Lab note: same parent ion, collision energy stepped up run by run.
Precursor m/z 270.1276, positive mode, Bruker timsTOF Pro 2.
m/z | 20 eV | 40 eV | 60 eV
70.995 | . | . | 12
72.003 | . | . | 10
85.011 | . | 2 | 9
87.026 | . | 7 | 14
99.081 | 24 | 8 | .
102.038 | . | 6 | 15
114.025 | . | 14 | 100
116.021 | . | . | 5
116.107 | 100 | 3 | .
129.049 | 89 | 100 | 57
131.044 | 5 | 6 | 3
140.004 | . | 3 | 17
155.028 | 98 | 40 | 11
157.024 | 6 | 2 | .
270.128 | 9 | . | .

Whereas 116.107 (C6H14NO+) is the most intense fragment under gentle conditions, 114.025 (C4H6N2S+) prevails under harsh ones.
ADDUCT: [M+H]+
FRAGMENTS: 155.028 C6H7N2OS+, 140.004 C5H4N2OS+, 129.049 C5H9N2S+, 116.107 C6H14NO+, 114.025 C4H6N2S+, 99.081 C6H11O+
FORMULA: C12H19N3O2S
SMILES: CCc1csc(NC(=O)NC(C)C2CCCO2)n1
